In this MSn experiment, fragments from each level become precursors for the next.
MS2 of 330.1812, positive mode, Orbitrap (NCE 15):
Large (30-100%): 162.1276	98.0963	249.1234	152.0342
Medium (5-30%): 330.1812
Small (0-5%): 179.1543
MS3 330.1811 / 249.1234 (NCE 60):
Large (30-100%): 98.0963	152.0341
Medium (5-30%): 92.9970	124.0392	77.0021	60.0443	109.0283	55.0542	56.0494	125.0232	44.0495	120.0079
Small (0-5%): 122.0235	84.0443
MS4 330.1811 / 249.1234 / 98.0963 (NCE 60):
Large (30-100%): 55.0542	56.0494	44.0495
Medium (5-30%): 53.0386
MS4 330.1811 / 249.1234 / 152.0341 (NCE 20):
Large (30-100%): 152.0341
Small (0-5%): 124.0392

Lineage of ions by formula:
C18H24N3O3+, minus C5H7N gives C13H17N2O3+, minus C7H5NO3 gives C6H12N+
C18H24N3O3+, minus C5H7N gives C13H17N2O3+, minus C6H11N gives C7H6NO3+
Adduct	[M+H]+
Formula	C18H23N3O3
Smiles	COc1cc(=O)[nH]cc1C(=O)N1CCCCCC1c1cccn1C
